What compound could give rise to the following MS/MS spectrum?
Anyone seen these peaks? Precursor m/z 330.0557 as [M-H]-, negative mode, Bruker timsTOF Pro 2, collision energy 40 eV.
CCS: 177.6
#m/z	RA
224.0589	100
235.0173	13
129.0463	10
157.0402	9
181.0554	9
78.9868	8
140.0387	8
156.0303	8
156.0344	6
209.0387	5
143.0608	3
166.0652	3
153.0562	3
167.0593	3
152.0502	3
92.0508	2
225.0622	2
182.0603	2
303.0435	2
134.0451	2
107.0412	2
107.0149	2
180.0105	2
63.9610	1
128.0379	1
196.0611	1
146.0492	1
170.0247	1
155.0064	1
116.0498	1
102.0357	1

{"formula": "C15H13N3O4S", "smiles": "CS(=O)(=O)c1ccccc1-n1cc(NC(=O)c2ccoc2)cn1", "name": "N-[1-(2-methanesulfonylphenyl)-1H-pyrazol-4-yl]furan-3-carboxamide"}
